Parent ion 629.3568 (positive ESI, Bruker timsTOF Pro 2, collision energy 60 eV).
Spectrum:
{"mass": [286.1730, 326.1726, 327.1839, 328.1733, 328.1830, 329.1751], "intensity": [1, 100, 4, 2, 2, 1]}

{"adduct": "[2M+Na]+", "neutral_mass": "303.1834", "formula": "C18H25NO3", "groups": "amide, alcohol, methoxy, benzene ring, pyrrolidine", "smiles": "COC1CC(CO)N(C(=O)CC2CC(c3ccccc3)C2)C1"}
